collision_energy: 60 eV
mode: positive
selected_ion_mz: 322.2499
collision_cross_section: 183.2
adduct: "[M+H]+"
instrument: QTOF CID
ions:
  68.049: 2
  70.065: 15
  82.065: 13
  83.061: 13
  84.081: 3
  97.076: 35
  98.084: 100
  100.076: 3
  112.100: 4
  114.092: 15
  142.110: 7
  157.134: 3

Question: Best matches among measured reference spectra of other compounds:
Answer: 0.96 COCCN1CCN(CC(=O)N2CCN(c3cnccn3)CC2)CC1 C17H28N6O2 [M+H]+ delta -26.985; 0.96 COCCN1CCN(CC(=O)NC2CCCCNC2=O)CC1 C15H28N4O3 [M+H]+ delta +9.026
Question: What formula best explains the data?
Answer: C18H31N3O2
Question: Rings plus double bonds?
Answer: 5
Question: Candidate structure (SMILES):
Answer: C1(N(C(=O)CN2CCN(CCOC)CC2)C2=CCCCC2)CC1
